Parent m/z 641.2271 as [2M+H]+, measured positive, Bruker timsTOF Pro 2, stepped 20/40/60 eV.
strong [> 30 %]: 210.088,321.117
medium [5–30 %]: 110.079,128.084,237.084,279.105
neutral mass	320.1096
formula	C12H15F3N4O3
fragments	321.117 C12H16F3N4O3+, 210.088 C9H12N3O3+, 128.084 C5H10N3O+
smiles	c1(C)nc(CN(C)C(=O)C2CC(=O)N(CC(F)(F)F)C2)no1
